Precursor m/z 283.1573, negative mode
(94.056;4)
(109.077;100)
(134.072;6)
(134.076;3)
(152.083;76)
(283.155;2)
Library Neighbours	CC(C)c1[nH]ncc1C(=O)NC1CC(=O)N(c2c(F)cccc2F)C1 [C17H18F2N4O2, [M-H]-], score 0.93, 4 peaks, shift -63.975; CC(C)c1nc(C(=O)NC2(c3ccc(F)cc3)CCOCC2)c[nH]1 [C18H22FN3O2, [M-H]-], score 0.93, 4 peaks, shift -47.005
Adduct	[M-H]-
Formula	C16H20N4O
Groups	amide; primary amine; benzene ring; imidazole
Smiles	CC(C)c1nc(C(=O)NC2Cc3ccccc3C2N)c[nH]1
Instrument	Bruker timsTOF Pro 2
Collision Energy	40 eV
Ccs	176.5
